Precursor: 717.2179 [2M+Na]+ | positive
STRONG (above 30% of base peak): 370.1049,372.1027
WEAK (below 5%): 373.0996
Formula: C16H18ClN5O2
Rdbe: 10
Instrument: Bruker timsTOF Pro 2
Collision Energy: 40 eV
Ccs: 259.3
